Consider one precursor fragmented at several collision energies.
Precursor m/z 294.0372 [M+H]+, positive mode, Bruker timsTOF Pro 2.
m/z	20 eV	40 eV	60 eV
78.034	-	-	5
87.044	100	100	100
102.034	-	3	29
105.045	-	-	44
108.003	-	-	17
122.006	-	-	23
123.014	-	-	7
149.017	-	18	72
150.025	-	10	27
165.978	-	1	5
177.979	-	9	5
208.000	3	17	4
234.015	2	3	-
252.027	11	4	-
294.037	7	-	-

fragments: 252.027 C10H10N3OS2+; 208.000 C8H6N3S2+; 87.044 C4H7O2+
formula: C12H11N3O2S2
smiles: CC(=O)OCCSc1nnc2sc3ccccc3n12
